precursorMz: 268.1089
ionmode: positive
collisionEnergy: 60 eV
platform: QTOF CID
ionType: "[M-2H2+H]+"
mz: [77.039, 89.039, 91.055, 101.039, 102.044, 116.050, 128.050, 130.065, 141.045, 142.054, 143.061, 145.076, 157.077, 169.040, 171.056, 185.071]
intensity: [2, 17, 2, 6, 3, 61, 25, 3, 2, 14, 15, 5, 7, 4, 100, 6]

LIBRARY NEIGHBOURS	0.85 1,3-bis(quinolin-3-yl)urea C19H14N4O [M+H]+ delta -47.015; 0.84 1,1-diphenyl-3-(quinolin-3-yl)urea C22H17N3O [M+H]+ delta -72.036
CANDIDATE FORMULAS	C12H18FN3O3 (-1.1 ppm), C15H17N3O2 (+3.1 ppm), C7H22ClN7S (-6.2 ppm), C12H21N3O2S (-9.3 ppm); 18 CHNOPSFCl formulas within 10 ppm
FORMULA	C15H17N3O2
SMILES	Cc1cc(CC(=O)Nc2ccc3c(c2)CCCN3)no1
